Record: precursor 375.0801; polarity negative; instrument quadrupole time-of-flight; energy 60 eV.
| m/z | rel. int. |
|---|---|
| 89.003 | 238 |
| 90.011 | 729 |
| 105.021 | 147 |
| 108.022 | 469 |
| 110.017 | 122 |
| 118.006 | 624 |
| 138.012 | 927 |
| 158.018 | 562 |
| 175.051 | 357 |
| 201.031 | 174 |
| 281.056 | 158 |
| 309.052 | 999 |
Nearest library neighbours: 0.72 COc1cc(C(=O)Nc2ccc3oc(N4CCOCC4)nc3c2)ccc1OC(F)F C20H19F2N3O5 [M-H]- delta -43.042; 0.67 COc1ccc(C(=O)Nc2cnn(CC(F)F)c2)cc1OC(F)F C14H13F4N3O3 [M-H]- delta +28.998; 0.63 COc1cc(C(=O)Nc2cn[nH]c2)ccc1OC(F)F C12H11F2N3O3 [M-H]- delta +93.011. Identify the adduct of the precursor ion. [M-H]-. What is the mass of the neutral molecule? 376.0871. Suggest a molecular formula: C18H14F2N2O5. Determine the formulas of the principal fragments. 309.052 C16H9N2O5-, 281.056 C15H9N2O4-, 201.031 C10H5N2O3-, 175.051 C9H7N2O2-, 158.018 C7H4F2O2-, 138.012 C7H3FO2-. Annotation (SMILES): COc1cc(C(=O)Nc2ccc3c(c2)C(=O)N(C)C3=O)ccc1OC(F)F.
